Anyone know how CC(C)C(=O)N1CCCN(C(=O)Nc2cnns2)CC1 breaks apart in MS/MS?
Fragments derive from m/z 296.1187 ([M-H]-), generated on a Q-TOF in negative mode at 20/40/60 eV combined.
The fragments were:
>30%: [70.9837 / 268.1120 / 296.1183 [C12H18N5O2S-]]
5-30%: [140.0052 / 225.1062]
<5%: [86.0612 [C4H8NO-] / 97.9707 / 98.0073 / 114.0925 [C6H12NO-] / 128.1080 [C7H14NO-] / 226.1015 / 234.1245]
CCS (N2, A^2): 170.4
